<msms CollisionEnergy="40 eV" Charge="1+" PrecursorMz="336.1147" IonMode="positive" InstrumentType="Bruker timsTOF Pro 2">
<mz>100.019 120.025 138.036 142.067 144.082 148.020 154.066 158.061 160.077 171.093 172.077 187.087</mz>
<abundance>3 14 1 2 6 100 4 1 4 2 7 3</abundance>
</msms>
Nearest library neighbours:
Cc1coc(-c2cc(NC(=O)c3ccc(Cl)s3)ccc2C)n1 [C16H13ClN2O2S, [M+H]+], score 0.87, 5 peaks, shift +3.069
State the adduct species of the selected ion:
[M+H]+
Deduce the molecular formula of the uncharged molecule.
C19H14FN3O2
What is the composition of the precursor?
C19H15FN3O2+
Identify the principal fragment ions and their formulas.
148.020 C8H3FNO+, 120.025 C7H3FN+
Compound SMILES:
N#Cc1cc(C(=O)N2CCC3(C2)C(=O)Nc2ccccc23)ccc1F
